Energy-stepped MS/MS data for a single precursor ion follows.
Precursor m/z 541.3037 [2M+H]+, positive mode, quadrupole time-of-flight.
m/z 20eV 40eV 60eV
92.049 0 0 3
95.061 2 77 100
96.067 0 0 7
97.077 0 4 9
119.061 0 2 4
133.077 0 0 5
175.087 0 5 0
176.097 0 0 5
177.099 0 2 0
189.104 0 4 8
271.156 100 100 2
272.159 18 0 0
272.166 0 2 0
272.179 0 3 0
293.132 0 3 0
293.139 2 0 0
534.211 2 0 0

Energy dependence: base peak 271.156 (C15H19N4O+) at low CE -> 95.061 (C5H7N2+) at high CE.
FRAGMENTS: 271.156 C15H19N4O+; 95.061 C5H7N2+
FORMULA: C15H18N4O
NAME: 3-methyl-5-[(1-methyl-1H-pyrazol-5-yl)methyl]-2,3,4,5-tetrahydro-1H-1,5-benzodiazepin-2-one
SMILES: CC1CN(Cc2ccnn2C)c2ccccc2NC1=O
